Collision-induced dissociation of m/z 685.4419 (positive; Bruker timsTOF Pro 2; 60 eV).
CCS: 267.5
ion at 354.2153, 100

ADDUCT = [2M+Na]+
FORMULA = C19H29N3O2
PRECURSOR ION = C38H58N6NaO4+
FRAGMENTS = 354.2153 C19H29N3NaO2+
